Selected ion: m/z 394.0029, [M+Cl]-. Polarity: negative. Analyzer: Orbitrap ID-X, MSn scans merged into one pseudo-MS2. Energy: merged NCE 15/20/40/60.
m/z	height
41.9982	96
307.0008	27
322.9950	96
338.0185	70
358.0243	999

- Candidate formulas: C16H10ClF4NO2 (-0.3 ppm), C15H5N9OS (-0.8 ppm), C13H7FN7O3P (+0.8 ppm), C19H9ClF3NO (+2.8 ppm), C13H20Cl2FNOS2 (-3.5 ppm); 73 CHNOPSFCl formulas within 5 ppm
- So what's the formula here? C16H10ClF4NO2
- Which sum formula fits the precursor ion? C16H10Cl2F4NO2-
- Identify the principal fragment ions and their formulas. 338.0185 C16H8ClF3NO2-; 322.9950 C15H5ClF3NO2-; 41.9982 CNO-
- Into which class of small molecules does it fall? Indoles and derivatives / Indolines
- Name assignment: Flindokalner
- What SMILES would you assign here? COc1ccc(Cl)cc1C1(F)C(=O)Nc2cc(C(F)(F)F)ccc21
